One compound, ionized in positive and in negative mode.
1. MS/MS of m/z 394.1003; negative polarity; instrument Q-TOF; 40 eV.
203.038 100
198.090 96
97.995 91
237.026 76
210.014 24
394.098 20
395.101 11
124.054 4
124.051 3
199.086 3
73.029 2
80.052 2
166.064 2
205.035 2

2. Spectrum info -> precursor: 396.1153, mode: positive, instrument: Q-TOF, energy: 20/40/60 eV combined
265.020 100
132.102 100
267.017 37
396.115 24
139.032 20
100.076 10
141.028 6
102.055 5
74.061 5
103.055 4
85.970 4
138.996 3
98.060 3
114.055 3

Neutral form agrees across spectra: 395.1076 from 394.1003 as [M-H]-; 395.1080 from 396.1153 as [M+H]+.
Formula	C18H22ClN3O3S
Fragments	from the [M-H]- precursor, 237.026 C11H10ClN2S-, 210.014 C10H9ClNS-, 97.995 C3H2N2S-
Smiles	COCC1CN(C(=O)Nc2ncc(Cc3ccc(C)c(Cl)c3)s2)CCO1
